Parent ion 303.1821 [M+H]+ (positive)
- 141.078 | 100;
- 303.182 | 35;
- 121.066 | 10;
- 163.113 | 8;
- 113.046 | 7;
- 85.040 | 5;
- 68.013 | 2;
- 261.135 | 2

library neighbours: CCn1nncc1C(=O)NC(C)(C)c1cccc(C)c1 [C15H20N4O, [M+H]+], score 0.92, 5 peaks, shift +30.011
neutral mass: 302.1743
formula: C16H22N4O2
precursor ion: C16H23N4O2+
groups: amide; benzene ring
smiles: c1cc(OC(C)C)ccc1C(C)NC(=O)c1cnnn1CC
instrument: Bruker timsTOF Pro 2
collision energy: 20 eV
ccs: 183.7
